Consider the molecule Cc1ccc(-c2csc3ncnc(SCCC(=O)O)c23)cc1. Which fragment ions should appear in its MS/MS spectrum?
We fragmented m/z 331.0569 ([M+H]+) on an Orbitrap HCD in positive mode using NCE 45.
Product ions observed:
#;peak_mz;Relative intensity;label
1;55.0177;163;C3H3O+
2;73.0282;33;C3H5O2+
3;225.0485;88;C13H9N2S+
4;232.0253;233;
5;242.0097;48;C13H8NS2+
6;257.0206;156;C13H9N2S2+
7;259.0363;999;C13H11N2S2+
8;331.0578;51;C16H15N2O2S2+
